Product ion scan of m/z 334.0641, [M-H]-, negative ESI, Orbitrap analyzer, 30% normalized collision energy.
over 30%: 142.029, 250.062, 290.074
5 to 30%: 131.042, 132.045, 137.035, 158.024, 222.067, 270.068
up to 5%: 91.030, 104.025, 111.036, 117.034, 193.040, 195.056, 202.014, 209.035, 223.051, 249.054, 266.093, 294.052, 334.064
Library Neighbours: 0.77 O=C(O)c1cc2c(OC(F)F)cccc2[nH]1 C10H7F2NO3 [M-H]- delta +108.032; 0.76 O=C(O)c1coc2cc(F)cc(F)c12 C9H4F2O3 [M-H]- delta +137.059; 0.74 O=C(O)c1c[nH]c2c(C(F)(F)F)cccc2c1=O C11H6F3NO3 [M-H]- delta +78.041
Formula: C15H11F2N3O4
Fragments: 290.074 C14H10F2N3O2-; 250.062 C14H8N3O2-; 142.029 C9H4NO-
Neutral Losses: CO2 (carbon dioxide) to 290.074
Rdbe: 11
Smiles: Cn1ncc(C(=O)Nc2ccc3oc(C(=O)O)cc3c2)c1C(F)F
